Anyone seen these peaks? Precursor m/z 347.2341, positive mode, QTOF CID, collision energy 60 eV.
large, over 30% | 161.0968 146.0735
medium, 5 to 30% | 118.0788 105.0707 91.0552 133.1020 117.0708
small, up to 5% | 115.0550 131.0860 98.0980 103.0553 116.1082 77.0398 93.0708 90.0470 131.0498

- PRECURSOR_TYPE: [M+H]+
- Which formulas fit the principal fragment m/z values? 161.0968 C11H13O+; 146.0735 C10H10O+; 133.1020 C10H13+; 118.0788 C9H10+; 117.0708 C9H9+; 115.0550 C9H7+
- Proposed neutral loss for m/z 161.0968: C9H18N2O2
- What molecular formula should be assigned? C20H30N2O3
- What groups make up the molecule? amide; benzene ring; morpholine
- Suggested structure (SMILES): CC1CN(C(=O)CCNC(=O)c2ccc(C(C)(C)C)cc2)CC(C)O1
